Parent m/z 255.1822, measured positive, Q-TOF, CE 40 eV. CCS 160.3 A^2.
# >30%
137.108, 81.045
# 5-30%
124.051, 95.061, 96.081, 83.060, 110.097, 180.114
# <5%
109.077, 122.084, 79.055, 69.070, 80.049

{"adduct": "[M+H]+", "neutral_mass": "254.1743", "candidate_formulas": "C9H23FN4O3 (-1.9 ppm), C12H22N4O2 (+2.5 ppm), C7H23ClN8 (+5.9 ppm)", "formula": "C12H22N4O2", "fragments": "137.108 C8H13N2+; 124.051 C5H6N3O+; 81.045 C4H5N2+", "smiles": "CC(C)Cn1ccnc1CNC(=O)NC(C)CO", "name": "3-(1-hydroxypropan-2-yl)-1-{[1-(2-methylpropyl)-1H-imidazol-2-yl]methyl}urea"}
